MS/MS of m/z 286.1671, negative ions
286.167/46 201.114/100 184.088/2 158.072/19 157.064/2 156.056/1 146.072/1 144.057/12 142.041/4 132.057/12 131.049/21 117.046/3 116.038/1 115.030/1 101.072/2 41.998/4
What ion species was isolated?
[M-H]-
MolecularFormula:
C15H21N5O
Rings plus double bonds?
8
Deduced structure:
N1(C(=O)CN(C)C)CCN(c2cccc3[nH]cnc23)CC1
Which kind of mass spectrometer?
Orbitrap ID-X, MSn scans merged into one pseudo-MS2
CE:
NCE 20/30/40/60 merged
